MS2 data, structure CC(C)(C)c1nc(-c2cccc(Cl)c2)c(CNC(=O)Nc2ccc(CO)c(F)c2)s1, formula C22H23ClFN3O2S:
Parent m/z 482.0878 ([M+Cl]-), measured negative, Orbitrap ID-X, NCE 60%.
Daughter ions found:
102.0345 11 C7H4N-
121.0328 4
122.0407 12 C7H5FN-
140.0513 100 C7H7FNO-
166.9723 6
221.9777 13
269.0440 6
270.0482 13
